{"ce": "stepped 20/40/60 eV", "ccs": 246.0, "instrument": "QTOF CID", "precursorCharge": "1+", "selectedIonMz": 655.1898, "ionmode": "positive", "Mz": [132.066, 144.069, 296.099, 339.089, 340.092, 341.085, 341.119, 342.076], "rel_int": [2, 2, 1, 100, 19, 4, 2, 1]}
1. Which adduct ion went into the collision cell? [2M+Na]+
2. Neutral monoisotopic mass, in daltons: 316.0994
3. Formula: C15H16N4O2S
4. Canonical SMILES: CC(C)n1cnc(S(=O)(=O)Nc2ccc3ncccc3c2)c1
